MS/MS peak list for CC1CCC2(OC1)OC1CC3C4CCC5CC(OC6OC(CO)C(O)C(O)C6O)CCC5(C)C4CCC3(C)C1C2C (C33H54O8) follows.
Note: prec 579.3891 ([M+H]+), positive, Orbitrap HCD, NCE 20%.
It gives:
[
115.075 4
255.211 100
273.222 40
285.258 6
435.274 24
579.388 47
]
